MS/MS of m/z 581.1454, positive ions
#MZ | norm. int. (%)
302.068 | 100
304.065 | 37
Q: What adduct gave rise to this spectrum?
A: [2M+Na]+
Q: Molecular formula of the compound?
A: C13H14ClN3O2
Q: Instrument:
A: Bruker timsTOF Pro 2
Q: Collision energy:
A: 20/40/60 eV combined
Q: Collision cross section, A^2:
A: 230.2
